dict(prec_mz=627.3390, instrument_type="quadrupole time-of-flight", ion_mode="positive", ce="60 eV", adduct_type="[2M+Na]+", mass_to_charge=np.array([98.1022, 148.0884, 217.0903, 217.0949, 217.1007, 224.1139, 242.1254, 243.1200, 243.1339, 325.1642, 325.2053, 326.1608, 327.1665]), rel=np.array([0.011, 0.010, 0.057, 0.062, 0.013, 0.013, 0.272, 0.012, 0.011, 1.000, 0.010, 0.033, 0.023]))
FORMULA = C16H22N4O2
PRECURSOR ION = C32H44N8NaO4+
FRAGMENTS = 325.1642 C16H22N4NaO2+, 217.0949 C10H14N2NaO2+
RDBE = 8
GROUPS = amide; urea; pyridine; piperidine
SMILES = Cc1ccc(NC(=O)C2CCCN(C(=O)NC3CC3)C2)nc1
